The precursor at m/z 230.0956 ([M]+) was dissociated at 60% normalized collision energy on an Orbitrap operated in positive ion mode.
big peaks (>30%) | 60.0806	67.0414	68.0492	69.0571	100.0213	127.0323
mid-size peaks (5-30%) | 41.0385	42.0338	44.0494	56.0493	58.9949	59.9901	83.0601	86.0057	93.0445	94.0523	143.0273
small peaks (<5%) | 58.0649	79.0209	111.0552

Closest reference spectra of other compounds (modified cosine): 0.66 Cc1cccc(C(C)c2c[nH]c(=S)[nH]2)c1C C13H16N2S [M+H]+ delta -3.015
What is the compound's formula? C9H16N3O2S+
Elemental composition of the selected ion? C9H16N3O2S+
Give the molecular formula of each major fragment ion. 127.0323 C5H7N2S+; 69.0571 C4H7N+; 68.0492 C4H6N+; 67.0414 C4H5N+; 60.0806 C3H10N+; 56.0493 C3H6N+; 42.0338 C2H4N+; 41.0385 C3H5+
Structurally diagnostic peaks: 60.0806 = protonated trimethylamine
Biosynthetic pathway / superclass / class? Alkaloids > Histidine alkaloids
Moieties: carboxylic acid; quaternary ammonium; imidazole
Best-matching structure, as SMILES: C[N+](C)(C)C(Cc1c[nH]c(=S)[nH]1)C(=O)O
Name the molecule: trimethyl-[(2S)-1-oxidanyl-1-oxidanylidene-3-(2-sulfanylidene-1,3-dihydroimidazol-4-yl)propan-2-yl]azanium
Taxonomic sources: Caenorhabditis elegans
